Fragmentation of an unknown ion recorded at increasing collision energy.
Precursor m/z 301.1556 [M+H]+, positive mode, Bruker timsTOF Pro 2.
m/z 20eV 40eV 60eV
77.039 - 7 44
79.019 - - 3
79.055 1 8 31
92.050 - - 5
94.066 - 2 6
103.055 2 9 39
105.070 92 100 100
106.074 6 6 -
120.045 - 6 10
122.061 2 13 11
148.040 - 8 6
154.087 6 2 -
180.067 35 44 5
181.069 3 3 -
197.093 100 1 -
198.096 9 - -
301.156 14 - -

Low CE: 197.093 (C9H13N2O3+) most intense. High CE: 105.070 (C8H9+) most intense.
{"formula": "C17H20N2O3", "smiles": "COC(=O)c1c(C)[nH]c(C(=O)NC(C)c2ccccc2)c1C"}
